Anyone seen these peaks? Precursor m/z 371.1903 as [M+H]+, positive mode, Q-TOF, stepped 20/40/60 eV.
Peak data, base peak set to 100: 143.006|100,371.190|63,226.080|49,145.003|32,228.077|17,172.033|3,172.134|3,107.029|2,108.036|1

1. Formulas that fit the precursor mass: C15H29F2N2O4P (-0.7 ppm), C19H28ClFN2O2 (+1.9 ppm), C12H27FN6O4S (+8.6 ppm), C17H36ClO2PS (-8.6 ppm); 62 CHNOPSFCl formulas within 10 ppm
2. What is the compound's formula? C19H28ClFN2O2
3. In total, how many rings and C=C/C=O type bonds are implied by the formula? 6
4. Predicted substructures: alcohol; secondary amine; tertiary amine; benzene ring; piperidine; aryl fluoride; aryl chloride
5. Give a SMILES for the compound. OCC1(CNC2CCN(Cc3c(F)cccc3Cl)CC2)CCOCC1
6. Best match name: {4-[({1-[(2-chloro-6-fluorophenyl)methyl]piperidin-4-yl}amino)methyl]oxan-4-yl}methanol
